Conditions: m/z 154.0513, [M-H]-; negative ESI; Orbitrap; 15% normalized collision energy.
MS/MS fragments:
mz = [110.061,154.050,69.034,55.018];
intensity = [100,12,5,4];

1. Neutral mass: 155.0582
2. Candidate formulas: C7H9NO3 (+2.1 ppm), C5H11F2NS (+3.5 ppm)
3. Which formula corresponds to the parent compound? C7H9NO3
4. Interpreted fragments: 110.061 C6H8NO-
5. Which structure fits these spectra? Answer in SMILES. CCc1nc(C)c(C(=O)O)o1
